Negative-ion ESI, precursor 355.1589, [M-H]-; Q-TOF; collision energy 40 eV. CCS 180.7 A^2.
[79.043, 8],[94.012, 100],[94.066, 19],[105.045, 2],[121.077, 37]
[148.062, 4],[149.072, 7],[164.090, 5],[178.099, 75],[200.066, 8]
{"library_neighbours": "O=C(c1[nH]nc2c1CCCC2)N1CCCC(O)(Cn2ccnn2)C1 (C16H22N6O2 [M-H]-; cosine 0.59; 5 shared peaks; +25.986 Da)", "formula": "C16H22F2N4O3", "fragments": "178.099 C9H12N3O-; 164.090 C7H12F2NO-; 149.072 C8H9N2O-; 121.077 C7H9N2-; 94.066 C6H8N-; 94.012 C2H2F2NO-", "smiles": "C1C(c2cnn(C)c2)C(C(=O)NC)CN1C(=O)C(F)(F)C1(O)CCC1"}
